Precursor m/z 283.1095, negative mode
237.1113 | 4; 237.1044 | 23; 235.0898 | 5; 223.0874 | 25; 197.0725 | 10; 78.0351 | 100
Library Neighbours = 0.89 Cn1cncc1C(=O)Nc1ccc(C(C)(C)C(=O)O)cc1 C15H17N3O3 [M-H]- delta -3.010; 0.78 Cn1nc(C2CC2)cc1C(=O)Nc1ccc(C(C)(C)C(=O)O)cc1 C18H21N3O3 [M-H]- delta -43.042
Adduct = [M-H]-
Formula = C16H16N2O3
Precursor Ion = C16H15N2O3-
Fragments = 237.1044 C15H13N2O-; 235.0898 C15H11N2O-; 223.0874 C14H11N2O-; 197.0725 C12H9N2O-; 78.0351 C5H4N-
Neutral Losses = CH2O2 (formic acid (or H2O + CO)) to 237.1044
Smiles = CC(C)(C(=O)O)c1ccc(NC(=O)c2ccncc2)cc1
Instrument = Bruker timsTOF Pro 2
Collision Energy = 60 eV
Ccs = 171.7
